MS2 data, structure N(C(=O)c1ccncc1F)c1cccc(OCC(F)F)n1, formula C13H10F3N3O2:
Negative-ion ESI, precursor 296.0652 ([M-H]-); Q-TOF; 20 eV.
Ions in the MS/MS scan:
m/z: 76.0183; RelativeIntensity: 3; ion: C5H2N-
m/z: 96.0258; RelativeIntensity: 96; ion: C5H3FN-
m/z: 133.0400; RelativeIntensity: 6; ion: C7H5N2O-
m/z: 199.0315; RelativeIntensity: 10; ion: C11H4FN2O-
m/z: 208.0516; RelativeIntensity: 4; ion: C12H6N3O-
m/z: 236.0471; RelativeIntensity: 12; ion: C13H6N3O2-
m/z: 256.0520; RelativeIntensity: 19; ion: C13H7FN3O2-
m/z: 256.0561; RelativeIntensity: 3
m/z: 296.0656; RelativeIntensity: 100; ion: C13H9F3N3O2-
